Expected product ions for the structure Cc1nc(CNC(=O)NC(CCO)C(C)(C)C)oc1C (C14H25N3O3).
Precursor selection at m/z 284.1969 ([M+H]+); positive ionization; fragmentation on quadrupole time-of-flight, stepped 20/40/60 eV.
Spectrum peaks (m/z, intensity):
110.0607 999
127.0872 332
132.1388 59
153.0666 52
97.1014 33
Ion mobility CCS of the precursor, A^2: 170.6
